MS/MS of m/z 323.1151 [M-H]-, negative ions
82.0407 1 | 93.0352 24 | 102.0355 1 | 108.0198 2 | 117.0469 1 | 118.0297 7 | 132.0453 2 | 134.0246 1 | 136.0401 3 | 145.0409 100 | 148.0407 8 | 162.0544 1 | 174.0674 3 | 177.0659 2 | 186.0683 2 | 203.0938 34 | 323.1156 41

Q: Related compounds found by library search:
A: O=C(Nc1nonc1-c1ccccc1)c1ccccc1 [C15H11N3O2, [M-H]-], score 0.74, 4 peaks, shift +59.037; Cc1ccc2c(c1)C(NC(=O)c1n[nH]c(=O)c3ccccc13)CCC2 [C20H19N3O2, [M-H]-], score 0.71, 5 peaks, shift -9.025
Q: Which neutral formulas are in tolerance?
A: C17H16N4O3 (+0.4 ppm), C13H21FO8 (+1.0 ppm), C11H21ClN4O5 (+7.2 ppm); 51 CHNOPSFCl formulas within 10 ppm
Q: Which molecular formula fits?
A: C17H16N4O3
Q: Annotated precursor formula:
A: C17H15N4O3-
Q: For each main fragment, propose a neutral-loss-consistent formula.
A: 203.0938 C10H11N4O-; 174.0674 C9H8N3O-; 148.0407 C8H6NO2-; 145.0409 C8H5N2O-; 118.0297 C7H4NO-; 93.0352 C6H5O-
Q: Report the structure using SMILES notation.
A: O=C(NCCNc1noc(-c2ccccc2)n1)c1ccc(O)cc1
Q: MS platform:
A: Bruker timsTOF Pro 2
Q: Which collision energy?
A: 20/40/60 eV combined
Q: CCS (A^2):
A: 187.1
